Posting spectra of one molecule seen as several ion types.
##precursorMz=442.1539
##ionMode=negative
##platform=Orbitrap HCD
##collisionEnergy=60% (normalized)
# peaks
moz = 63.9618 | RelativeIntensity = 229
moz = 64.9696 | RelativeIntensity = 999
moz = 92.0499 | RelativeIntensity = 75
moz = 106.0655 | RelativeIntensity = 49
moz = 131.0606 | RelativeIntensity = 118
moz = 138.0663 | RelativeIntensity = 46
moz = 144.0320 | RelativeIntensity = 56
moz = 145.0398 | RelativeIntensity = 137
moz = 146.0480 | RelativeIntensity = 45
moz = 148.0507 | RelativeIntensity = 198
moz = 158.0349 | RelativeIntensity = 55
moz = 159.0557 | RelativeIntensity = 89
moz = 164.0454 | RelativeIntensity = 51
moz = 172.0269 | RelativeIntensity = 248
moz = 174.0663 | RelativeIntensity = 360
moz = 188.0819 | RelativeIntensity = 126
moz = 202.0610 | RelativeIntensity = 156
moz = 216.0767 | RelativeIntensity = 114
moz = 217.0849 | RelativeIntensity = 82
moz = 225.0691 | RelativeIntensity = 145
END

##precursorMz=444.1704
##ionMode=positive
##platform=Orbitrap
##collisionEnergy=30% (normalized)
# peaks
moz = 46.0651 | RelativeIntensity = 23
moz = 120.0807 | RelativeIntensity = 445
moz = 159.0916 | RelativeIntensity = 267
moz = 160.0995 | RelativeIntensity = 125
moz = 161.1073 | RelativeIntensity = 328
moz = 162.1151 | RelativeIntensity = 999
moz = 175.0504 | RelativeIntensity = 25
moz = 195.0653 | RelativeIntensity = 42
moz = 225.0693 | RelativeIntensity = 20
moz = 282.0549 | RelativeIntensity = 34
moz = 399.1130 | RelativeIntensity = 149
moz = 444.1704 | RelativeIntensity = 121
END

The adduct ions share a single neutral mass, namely 443.1612 from 442.1539 as [M-H]-, 443.1631 from 444.1704 as [M+H]+.
FORMULA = C21H25N5O4S
FRAGMENTS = from the [M-H]- precursor, 225.0691 C10H13N2O2S-, 131.0606 C8H7N2-, 92.0499 C6H6N-, 64.9696 HO2S-, 63.9618 O2S-
SMILES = Cc1oc(-c2[nH]ncc2C(=O)N(C)C)cc1S(=O)(=O)N1CCN(c2ccccc2)CC1
NAME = N,N-DIMETHYL-5-{5-METHYL-4-[(4-PHENYLPIPERAZIN-1-YL)SULFONYL]FURAN-2-YL}-1H-PYRAZOLE-4-CARBOXAMIDE
